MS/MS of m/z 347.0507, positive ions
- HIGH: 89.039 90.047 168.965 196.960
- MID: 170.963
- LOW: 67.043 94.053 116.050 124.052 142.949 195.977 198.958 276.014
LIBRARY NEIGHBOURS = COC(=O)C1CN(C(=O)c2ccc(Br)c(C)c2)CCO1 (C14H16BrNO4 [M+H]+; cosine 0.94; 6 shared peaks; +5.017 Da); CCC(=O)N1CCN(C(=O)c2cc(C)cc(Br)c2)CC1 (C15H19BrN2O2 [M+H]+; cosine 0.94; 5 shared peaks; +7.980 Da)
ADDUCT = [M+H]+
FORMULA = C15H15BrN4O
FRAGMENTS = 276.014 C12H11BrN3+, 196.960 C8H6BrO+, 168.965 C7H6Br+, 90.047 C7H6+, 89.039 C7H5+
SMILES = n1(CCC#N)nc(NC(=O)c2cccc(C)c2Br)cc1C
NAME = 2-bromo-N-[1-(2-cyanoethyl)-5-methyl-1H-pyrazol-3-yl]-3-methylbenzamide
INSTRUMENT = Bruker timsTOF Pro 2
COLLISION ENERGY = 60 eV
CCS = 174.1
